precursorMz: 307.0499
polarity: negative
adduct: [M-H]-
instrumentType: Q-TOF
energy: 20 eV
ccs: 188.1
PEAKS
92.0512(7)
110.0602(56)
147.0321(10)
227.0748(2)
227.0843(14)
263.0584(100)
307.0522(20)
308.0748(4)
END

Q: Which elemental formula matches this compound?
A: C14H13ClN2O4
Q: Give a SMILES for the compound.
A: Cc1noc(C)c1CC(=O)Nc1cc(Cl)cc(C(=O)O)c1
Q: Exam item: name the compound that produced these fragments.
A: 3-chloro-5-[2-(3,5-dimethyl-1,2-oxazol-4-yl)acetamido]benzoic acid
